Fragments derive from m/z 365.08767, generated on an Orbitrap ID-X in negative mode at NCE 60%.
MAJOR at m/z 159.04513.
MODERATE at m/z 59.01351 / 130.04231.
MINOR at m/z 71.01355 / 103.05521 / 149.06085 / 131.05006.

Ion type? [M-H]-. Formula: C17H18O9. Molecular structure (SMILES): O=C(O)C=Cc1ccc2occc2c1OC1OC(CO)C(O)C(O)C1O.
